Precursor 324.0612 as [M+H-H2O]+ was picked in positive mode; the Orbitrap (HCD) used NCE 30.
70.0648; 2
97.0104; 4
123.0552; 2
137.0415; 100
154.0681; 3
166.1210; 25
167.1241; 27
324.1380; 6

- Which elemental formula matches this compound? C16H17ClFNO2S
- State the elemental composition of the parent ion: C16H16ClFNOS+
- Molecular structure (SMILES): CC(O)(CNC(=O)Cc1c(F)cccc1Cl)Cc1ccsc1
